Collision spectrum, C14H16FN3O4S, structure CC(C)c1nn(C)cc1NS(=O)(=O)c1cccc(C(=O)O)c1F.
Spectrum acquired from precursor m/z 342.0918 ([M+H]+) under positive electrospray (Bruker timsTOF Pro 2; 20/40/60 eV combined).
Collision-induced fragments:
# over 30%
342.0932 [C14H17FN3O4S+], 111.0793
# 5 to 30%
139.1110, 138.1033, 124.0872 [C6H10N3+], 110.0713, 96.0559 [C4H6N3+], 83.0603 [C4H7N2+]
Collision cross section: 173.5
